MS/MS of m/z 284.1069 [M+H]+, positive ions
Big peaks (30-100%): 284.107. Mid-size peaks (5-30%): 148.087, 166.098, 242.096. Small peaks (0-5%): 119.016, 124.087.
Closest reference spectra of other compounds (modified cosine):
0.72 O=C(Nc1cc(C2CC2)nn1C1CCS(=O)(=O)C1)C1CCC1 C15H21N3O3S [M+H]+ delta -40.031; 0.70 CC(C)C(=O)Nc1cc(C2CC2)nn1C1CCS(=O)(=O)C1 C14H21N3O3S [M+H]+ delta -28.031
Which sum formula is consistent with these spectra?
C12H17N3O3S
Interpreted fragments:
242.096 C10H16N3O2S+, 166.098 C8H12N3O+, 148.087 C8H10N3+
Substructure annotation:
amide, sulfone, pyrazole
Translate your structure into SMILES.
CC(=O)Nc1cc(C2CC2)nn1C1CCS(=O)(=O)C1
Instrument:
Orbitrap ID-X
Which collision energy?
NCE 20
